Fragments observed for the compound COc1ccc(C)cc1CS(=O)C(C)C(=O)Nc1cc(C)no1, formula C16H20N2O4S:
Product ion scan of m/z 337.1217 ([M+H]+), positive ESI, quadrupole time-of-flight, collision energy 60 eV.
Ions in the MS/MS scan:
77.039 (31), 79.055 (33), 103.055 (29), 105.070 (100), 107.086 (2), 135.081 (8)
